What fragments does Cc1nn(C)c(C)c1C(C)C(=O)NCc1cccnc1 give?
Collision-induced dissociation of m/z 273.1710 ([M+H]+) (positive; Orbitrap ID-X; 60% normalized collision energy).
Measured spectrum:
- big peaks: 92.0493 137.1072
- mid-size peaks: 56.0493 65.0384 81.0571 82.0649
- small peaks: 96.0806 109.0758 111.0915 122.0837 123.0915
